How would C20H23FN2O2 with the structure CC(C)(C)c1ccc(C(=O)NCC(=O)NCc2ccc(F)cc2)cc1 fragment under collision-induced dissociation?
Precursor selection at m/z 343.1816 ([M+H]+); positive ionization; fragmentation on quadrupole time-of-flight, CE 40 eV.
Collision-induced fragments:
strong: 161.0967
medium: 109.0451 / 146.0732
weak: 91.0547 / 105.0703 / 118.0777 / 133.1016
